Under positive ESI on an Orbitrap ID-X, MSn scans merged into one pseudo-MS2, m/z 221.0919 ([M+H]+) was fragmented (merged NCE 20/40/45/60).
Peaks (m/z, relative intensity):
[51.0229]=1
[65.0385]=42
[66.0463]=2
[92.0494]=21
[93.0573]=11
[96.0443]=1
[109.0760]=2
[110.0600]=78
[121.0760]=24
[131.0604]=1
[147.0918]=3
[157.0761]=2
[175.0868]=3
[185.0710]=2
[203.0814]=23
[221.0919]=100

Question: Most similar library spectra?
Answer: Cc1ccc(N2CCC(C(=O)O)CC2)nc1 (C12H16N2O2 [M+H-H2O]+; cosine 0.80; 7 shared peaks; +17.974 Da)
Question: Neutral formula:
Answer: C11H12N2O3
Question: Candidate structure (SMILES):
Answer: O=C(O)C1CC(=O)N(Cc2ccccn2)C1
